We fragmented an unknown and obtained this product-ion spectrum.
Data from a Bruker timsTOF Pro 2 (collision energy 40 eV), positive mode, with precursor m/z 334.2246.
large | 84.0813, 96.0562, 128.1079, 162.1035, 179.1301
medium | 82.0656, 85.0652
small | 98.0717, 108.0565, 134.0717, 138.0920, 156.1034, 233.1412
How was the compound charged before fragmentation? [M+H]+
MolecularFormula: C17H27N5O2
Output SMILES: CC(NC(=O)C(C)(C)C)C(=O)N1CCC(Nc2cccnn2)CC1
Which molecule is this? 2,2-dimethyl-N-(1-oxo-1-{4-[(pyridazin-3-yl)amino]piperidin-1-yl}propan-2-yl)propanamide
